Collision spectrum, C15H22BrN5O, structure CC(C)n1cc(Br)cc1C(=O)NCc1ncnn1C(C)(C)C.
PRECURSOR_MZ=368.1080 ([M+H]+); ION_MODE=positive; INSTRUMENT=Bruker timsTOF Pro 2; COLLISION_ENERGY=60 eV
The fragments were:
- +++ [30-100%]: 143.945 [C4H3BrN+] 171.940 [C5H3BrNO+]
- ++ [5-30%]: 213.987 [C8H9BrNO+]
- + [0-5%]: 82.041 [C3H4N3+] 92.934 116.934
Ion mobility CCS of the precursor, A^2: 187.2
